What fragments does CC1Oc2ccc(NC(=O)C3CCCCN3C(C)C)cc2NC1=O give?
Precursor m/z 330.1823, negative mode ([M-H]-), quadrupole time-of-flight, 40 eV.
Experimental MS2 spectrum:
mz=148.0283 int=1000 | mz=176.0592 int=24 | mz=274.1553 int=153 | mz=287.1770 int=161 | mz=302.1550 int=20 | mz=302.1868 int=119 | mz=330.1864 int=85
